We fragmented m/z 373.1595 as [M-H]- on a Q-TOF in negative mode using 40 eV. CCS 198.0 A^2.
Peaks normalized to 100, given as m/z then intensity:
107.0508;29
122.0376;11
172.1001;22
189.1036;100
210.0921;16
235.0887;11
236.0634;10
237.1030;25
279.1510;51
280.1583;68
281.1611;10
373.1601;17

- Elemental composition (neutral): C20H26N2O3S
- Structural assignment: CCCN1Cc2cccc(NS(=O)(=O)c3ccc(OCC)c(C)c3)c2C1
- What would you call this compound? 4-ethoxy-3-methyl-N-(2-propyl-2,3-dihydro-1H-isoindol-4-yl)benzene-1-sulfonamide
